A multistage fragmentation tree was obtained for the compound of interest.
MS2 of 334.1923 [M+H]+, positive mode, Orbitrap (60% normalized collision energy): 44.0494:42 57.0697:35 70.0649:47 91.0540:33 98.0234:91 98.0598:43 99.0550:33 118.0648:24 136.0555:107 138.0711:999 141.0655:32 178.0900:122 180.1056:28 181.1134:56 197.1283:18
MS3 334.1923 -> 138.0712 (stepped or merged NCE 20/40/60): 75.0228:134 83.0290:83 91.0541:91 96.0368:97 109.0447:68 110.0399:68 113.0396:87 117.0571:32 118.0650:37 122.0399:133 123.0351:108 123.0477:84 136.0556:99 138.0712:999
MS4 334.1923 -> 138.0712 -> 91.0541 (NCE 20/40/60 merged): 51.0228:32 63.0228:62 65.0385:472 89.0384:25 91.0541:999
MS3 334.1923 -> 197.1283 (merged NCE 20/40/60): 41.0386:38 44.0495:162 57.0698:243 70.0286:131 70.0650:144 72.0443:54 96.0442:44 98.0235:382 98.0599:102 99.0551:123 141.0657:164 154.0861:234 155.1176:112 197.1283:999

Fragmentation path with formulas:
C18H25FN3O2+ -(C10H16N2O2)-> C8H9FN+ -(CH2FN)-> C7H7+
C18H25FN3O2+ -(C8H8FN)-> C10H17N2O2+
{"formula": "C18H24FN3O2", "smiles": "CC(C)CN1C(=O)CC(N2CCN(c3ccc(F)cc3)CC2)C1=O"}
